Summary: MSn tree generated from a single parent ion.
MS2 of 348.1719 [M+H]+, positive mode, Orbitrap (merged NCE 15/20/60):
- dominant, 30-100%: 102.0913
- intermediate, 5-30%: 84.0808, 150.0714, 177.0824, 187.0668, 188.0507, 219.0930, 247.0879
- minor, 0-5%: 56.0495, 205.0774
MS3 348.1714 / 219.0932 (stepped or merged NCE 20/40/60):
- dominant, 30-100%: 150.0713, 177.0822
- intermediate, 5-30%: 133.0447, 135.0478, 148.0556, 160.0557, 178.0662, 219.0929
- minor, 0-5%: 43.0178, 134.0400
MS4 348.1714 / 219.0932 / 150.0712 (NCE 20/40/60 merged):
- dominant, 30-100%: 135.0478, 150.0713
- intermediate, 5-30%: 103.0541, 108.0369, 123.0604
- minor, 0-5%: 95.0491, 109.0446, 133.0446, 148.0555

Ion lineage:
C18H23FN3O3+, minus C6H11NO2 gives C12H12FN2O+, minus C3H3NO gives C9H9FN+
Question: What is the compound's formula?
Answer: C18H22FN3O3
Question: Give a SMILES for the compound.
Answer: CC(=O)NC(Cc1c[nH]c2cc(F)ccc12)C(=O)N1CCC(CO)C1
